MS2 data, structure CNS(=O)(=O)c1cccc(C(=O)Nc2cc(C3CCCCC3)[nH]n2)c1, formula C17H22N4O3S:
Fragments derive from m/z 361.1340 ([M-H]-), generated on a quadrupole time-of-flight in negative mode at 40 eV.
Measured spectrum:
strong (>30%): 190.0989 [C10H12N3O-]
medium (5-30%): 93.9973 [CH4NO2S-] 170.0284 [C7H8NO2S-] 267.1382 [C16H17N3O-] 361.1348 [C17H21N4O3S-]
weak (<5%): 212.0835 [C12H10N3O-]
CCS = 196.8
